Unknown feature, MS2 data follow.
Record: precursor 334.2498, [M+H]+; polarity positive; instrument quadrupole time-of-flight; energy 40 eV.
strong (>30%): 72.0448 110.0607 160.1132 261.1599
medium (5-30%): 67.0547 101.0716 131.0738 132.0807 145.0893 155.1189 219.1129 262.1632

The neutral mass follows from [M+H]+ as 334.2498 - 1.0073 = 333.2425 Da.
At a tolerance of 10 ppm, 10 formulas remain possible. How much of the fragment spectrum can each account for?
C16H32FN3O3 -0.7 ppm, 42%
C17H36NO3P -2.3 ppm, 36%
C19H31N3O2 +2.7 ppm, 97%
C12H28FN9O +7.3 ppm, 84%
C16H35N3O2S -7.4 ppm, 42%
Given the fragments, C19H31N3O2 is the most plausible formula (+2.7 ppm; RDBE 6).
Fragments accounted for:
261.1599 C15H21N2O2+, loss of C4H11N
160.1132 C11H14N+, loss of C8H18N2O2
145.0893 C10H11N+, loss of C9H21N2O2
110.0607 C6H8NO+, loss of C13H24N2O
72.0448 C3H6NO+, loss of C16H26N2O
Verdict: Cc1c(COC(C)C)cccc1NC1CCN(C(=O)N(C)C)CC1 (formula C19H31N3O2).
